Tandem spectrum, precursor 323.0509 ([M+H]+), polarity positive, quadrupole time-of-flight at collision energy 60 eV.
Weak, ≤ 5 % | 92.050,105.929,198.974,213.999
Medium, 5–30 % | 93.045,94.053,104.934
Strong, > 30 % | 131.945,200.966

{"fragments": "200.966 C6H6BrN2O+, 94.053 C5H6N2+, 93.045 C5H5N2+", "formula": "C13H15BrN4O", "smiles": "Cc1ccc(N(C)C(=O)c2nn(C)c(C)c2Br)nc1"}
